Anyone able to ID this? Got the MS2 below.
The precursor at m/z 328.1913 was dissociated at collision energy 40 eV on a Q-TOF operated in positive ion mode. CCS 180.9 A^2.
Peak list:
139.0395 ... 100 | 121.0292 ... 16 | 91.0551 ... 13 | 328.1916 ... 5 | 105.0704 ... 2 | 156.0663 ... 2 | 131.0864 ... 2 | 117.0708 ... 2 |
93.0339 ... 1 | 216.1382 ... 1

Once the [M+H]+ adduct is accounted for, M = 328.1913 - 1.0073 = 327.1840 Da.
A 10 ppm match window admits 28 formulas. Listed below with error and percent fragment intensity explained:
C13H25N7OS -0.3 ppm, 100%
C17H26FNO4 -1.7 ppm, 99%
C20H25NO3 +1.8 ppm, 100%
C14H26N5O2P +4.9 ppm, 100%
Equal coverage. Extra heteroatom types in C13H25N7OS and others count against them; C20H25NO3 stands (+1.8 ppm, RDBE 9).
Key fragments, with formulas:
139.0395 C7H7O3+, loss of C13H19N
121.0292 C7H5O2+, loss of C13H21NO
91.0551 C7H7+, loss of C13H19NO3; benzyl/tropylium
Substructure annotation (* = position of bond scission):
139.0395 *C(=O)c1cc(CO)c(C)o1
121.0292 *Cc1cc(C(*)=O)oc1C
91.0551 *C(*)c1ccccc1
Top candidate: [5-(4,4-dimethyl-3-phenylpiperidine-1-carbonyl)-2-methylfuran-3-yl]methanol, C20H25NO3, SMILES Cc1oc(C(=O)N2CCC(C)(C)C(c3ccccc3)C2)cc1CO
